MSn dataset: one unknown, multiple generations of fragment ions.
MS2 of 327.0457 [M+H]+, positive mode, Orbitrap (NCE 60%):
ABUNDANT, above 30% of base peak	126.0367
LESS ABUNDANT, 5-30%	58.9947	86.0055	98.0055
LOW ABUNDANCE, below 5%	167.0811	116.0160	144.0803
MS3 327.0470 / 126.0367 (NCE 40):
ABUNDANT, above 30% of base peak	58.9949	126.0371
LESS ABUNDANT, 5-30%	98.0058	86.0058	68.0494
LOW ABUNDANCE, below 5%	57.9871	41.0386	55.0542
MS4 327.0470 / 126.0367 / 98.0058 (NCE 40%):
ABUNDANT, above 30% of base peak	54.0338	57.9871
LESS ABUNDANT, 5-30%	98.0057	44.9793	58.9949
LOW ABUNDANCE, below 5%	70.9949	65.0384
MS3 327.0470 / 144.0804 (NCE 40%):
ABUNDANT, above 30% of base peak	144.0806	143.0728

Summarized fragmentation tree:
C13H15N2O4S2+, minus C7H7NO4S gives C6H8NS+, minus C2H4 gives C4H4NS+
{"formula": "C13H14N2O4S2", "smiles": "CC(C)(NS(=O)(=O)c1cccc(C(=O)O)c1)c1nccs1"}
